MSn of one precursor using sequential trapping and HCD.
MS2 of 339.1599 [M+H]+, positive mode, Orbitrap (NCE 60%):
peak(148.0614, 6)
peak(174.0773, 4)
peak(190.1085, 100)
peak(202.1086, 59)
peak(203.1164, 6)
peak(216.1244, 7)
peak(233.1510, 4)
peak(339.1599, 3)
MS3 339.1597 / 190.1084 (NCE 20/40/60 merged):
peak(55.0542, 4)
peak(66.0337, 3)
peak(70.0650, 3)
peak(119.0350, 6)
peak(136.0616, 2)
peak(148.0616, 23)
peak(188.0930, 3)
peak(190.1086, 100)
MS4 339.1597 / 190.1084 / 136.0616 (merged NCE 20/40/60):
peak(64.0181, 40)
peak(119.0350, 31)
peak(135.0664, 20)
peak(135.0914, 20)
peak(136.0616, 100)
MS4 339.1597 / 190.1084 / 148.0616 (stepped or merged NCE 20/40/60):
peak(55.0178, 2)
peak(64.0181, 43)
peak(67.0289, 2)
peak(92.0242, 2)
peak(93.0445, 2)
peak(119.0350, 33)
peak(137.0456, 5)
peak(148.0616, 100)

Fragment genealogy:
C14H23N6O2S+, minus C5H11NO2S gives C9H12N5+, minus C4H6 gives C5H6N5+
C14H23N6O2S+, minus C5H11NO2S gives C9H12N5+, minus C3H6 gives C6H6N5+
Q: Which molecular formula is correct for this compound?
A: C14H22N6O2S
Q: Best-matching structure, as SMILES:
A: C(Cn1ncc2c(N3CCCC3)ncnc21)NS(=O)(=O)CCC
